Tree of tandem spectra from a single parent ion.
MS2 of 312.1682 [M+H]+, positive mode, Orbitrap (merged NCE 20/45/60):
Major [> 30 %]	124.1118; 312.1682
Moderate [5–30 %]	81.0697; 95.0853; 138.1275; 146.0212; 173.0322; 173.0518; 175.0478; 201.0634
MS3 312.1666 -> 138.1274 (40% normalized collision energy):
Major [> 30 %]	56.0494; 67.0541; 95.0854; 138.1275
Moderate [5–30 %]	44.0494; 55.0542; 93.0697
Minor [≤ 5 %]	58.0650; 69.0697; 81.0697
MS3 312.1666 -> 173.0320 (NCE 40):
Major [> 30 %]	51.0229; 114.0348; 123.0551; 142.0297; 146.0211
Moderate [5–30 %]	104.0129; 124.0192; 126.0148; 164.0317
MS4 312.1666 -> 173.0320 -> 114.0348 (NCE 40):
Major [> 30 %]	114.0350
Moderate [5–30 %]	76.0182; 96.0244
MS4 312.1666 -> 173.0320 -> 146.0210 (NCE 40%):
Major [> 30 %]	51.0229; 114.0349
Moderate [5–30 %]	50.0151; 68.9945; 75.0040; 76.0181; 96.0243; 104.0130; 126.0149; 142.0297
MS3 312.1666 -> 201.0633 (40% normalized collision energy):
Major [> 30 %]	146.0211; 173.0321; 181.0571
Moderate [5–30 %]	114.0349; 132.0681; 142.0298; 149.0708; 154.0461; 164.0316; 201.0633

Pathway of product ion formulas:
C16H21F3N3+ -(C7H5F3N2)-> C9H16N+
C16H21F3N3+ -(C9H17N)-> C7H4F3N2+ -(CHN)-> C6H3F3N+
C16H21F3N3+ -(C7H13N)-> C9H8F3N2+
Question: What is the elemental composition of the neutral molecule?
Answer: C16H20F3N3
Question: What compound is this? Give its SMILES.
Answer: FC(F)(F)c1cc(N2CC(N3CC4CCCC4C3)C2)ccn1
